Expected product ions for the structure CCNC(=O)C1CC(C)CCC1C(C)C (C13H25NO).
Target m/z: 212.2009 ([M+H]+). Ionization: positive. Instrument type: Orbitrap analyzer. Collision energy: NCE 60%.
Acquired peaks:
(41.038,14) (C3H5+),
(43.054,7) (C3H7+),
(44.013,73) (CH2NO+),
(46.065,6) (C2H8N+),
(55.054,100) (C4H7+),
(57.070,12) (C4H9+),
(67.054,7) (C5H7+),
(69.070,39) (C5H9+),
(72.044,35) (C3H6NO+),
(74.060,13) (C3H8NO+),
(81.070,18) (C6H9+),
(83.085,34) (C6H11+),
(95.085,8) (C7H11+),
(97.101,23) (C7H13+),
(100.075,9) (C5H10NO+),
(170.154,18) (C10H20NO+)
